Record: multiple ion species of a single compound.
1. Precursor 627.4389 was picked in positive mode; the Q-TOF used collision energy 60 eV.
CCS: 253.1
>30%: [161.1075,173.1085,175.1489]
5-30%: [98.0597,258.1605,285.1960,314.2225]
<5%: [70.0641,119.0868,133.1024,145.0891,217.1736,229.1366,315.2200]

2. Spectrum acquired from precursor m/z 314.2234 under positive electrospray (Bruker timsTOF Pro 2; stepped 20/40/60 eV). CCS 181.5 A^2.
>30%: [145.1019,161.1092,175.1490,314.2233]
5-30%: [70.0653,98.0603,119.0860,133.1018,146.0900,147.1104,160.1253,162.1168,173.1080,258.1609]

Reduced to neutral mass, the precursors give 313.2158 from 627.4389 as [2M+H]+, 313.2161 from 314.2234 as [M+H]+.
{"formula": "C19H27N3O", "fragments": "from the [M+H]+ precursor, 175.1490 C13H19+, 173.1080 C11H13N2+, 161.1092 C10H13N2+, 145.1019 C11H13+, 119.0860 C9H11+", "name": "3-[(4-tert-butyl-2,6-dimethylphenyl)methyl]-5-[(3S)-pyrrolidin-3-yl]-1,2,4-oxadiazole", "smiles": "C1NCCC1c1nc(Cc2c(C)cc(C(C)(C)C)cc2C)no1"}
